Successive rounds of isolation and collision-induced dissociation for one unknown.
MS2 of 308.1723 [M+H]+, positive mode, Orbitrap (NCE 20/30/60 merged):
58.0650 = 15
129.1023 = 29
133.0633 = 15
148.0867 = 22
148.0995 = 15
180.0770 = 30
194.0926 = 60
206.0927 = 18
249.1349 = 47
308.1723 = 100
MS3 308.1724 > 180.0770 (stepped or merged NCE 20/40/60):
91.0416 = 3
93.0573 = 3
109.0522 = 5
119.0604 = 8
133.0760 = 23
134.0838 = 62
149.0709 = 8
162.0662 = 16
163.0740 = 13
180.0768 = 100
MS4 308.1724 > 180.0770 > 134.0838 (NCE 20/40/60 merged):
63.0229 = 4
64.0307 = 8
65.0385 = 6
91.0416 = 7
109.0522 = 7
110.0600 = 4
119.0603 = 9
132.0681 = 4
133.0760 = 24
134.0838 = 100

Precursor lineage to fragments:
C14H22N5O3+ -(C6H12N2O)-> C8H10N3O2+ -(NO2)-> C8H10N2+
Give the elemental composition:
C14H21N5O3
Propose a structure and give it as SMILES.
CNC(=O)CN1CCCN(c2nccc(C)c2[N+](=O)[O-])CC1
